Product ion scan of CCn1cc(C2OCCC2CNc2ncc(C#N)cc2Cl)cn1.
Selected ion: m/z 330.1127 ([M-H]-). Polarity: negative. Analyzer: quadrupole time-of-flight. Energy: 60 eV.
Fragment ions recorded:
89.015	16	C5HN2-
116.025	100	C6H2N3-
152.002	22	C6H3ClN3-
CCS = 178.0
